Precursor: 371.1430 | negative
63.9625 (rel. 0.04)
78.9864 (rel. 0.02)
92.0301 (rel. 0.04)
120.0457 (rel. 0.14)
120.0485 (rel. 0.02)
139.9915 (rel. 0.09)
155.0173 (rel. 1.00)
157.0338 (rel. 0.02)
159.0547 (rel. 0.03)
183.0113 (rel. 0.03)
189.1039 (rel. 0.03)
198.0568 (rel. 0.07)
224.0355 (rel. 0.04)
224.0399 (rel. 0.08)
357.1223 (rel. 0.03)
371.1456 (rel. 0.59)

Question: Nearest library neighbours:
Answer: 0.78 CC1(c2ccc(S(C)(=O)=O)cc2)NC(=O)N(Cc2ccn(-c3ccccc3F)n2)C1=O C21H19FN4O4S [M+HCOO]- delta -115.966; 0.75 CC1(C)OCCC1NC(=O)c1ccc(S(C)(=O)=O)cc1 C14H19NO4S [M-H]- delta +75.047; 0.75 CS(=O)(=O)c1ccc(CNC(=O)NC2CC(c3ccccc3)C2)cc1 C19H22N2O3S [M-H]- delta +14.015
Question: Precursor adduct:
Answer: [M-H]-
Question: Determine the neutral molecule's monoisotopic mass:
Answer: 372.1508
Question: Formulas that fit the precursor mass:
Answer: C20H24N2O3S (-1.3 ppm), C20H21F5O (-2.6 ppm), C17H25FN2O4S (-4.4 ppm); 98 CHNOPSFCl formulas within 10 ppm
Question: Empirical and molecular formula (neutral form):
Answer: C20H24N2O3S
Question: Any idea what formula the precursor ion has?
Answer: C20H23N2O3S-
Question: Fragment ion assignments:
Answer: 224.0399 C10H10NO3S-, 189.1039 C11H13N2O-, 155.0173 C7H7O2S-, 120.0457 C7H6NO-, 63.9625 O2S-
Question: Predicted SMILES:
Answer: CC(NC(=O)NCC1(c2ccccc2)CC1)c1ccc(S(C)(=O)=O)cc1
Question: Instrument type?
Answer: Bruker timsTOF Pro 2
Question: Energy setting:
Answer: stepped 20/40/60 eV
Question: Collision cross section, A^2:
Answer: 194.5
